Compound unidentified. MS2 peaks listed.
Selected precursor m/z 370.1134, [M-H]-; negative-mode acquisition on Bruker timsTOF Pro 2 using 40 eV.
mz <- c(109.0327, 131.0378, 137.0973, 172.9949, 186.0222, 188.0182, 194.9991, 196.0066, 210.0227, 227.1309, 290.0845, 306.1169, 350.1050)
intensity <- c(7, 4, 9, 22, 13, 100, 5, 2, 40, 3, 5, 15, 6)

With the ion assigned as [M-H]-, the free molecule has mass 370.1134 + 1.0073 = 371.1207.
Mass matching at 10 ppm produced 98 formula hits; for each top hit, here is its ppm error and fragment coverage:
C17H22FNO5S +1.1 ppm, 100%
C15H24F3NO2S2 +1.7 ppm, 98%
C19H19FN3O2P +2.1 ppm, 100%
C18H18FN5OS -2.5 ppm, 97%
C18H24ClFNO2P -2.8 ppm, 98%
C17H22FNO5S or C19H19FN3O2P? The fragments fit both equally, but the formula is C17H22FNO5S (+1.1 ppm, RDBE 7).
Product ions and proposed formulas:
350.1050 C17H20NO5S-, loss of hydrogen fluoride (FH)
306.1169 C16H20NO3S-, loss of CHFO2
210.0227 C9H8NO3S-, loss of C8H13FO2
194.9991 C8H5NO3S-, loss of C9H16FO2
188.0182 C7H7FNO2S-, loss of C10H14O3
137.0973 C9H13O-, loss of C8H8FNO4S
131.0378 C8H5NO-, loss of C9H16FO4S
Possible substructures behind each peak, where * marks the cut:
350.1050 *c1ccc(S(C)(=O)=O)cc1NC(=O)CC1(CC(=O)O)CCCCC1
306.1169 *CC1(CC(=O)Nc2cc(S(C)(=O)=O)ccc2*)CCCCC1
210.0227 *CC(=O)Nc1cc(S(C)(=O)=O)ccc1*
194.9991 *C(=O)Nc1cc(S(C)(=O)=O)ccc1*
Formula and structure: C17H22FNO5S; CS(=O)(=O)c1ccc(F)c(NC(=O)CC2(CC(=O)O)CCCCC2)c1
